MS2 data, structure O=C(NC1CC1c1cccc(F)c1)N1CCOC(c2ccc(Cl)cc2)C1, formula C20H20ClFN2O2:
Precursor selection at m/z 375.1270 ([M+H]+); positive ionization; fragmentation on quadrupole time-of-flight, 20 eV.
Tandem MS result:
375.1275 (19, C20H21ClFN2O2+), 241.0743 (4, C11H14ClN2O2+), 224.0484 (100, C11H11ClNO2+), 206.0374 (4), 198.0681 (34, C10H13ClNO+), 196.0531 (3), 152.0879 (10, C9H11FN+), 135.0612 (11, C9H8F+), 72.0446 (11, C3H6NO+), 70.0289 (4, C3H4NO+)
Collision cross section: 195.9
